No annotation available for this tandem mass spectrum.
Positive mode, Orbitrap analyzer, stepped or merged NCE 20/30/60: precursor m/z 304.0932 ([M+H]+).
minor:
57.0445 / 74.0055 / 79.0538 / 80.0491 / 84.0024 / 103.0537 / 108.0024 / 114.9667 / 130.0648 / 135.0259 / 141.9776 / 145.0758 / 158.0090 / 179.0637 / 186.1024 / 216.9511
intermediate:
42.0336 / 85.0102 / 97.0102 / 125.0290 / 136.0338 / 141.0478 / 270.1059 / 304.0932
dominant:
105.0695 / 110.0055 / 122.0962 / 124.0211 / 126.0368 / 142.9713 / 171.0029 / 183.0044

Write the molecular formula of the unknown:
C15H17N3S2
Deduced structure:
CC(=NNC(=S)NCCc1ccccc1)c1cccs1
